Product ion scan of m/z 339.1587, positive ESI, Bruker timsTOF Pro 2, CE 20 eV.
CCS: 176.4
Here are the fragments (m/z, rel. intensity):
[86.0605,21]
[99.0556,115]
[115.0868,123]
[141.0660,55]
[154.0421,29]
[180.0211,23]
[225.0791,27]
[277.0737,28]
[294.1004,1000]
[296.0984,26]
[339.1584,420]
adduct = [M+H]+
neutral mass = 338.1510
formula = C16H23ClN4O2
groups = lactam; tertiary amine; urea; benzene ring; aryl chloride
smiles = CN(C)C(CNC(=O)N1CCNC(=O)CC1)c1ccc(Cl)cc1
name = N-[2-(4-chlorophenyl)-2-(dimethylamino)ethyl]-5-oxo-1,4-diazepane-1-carboxamide
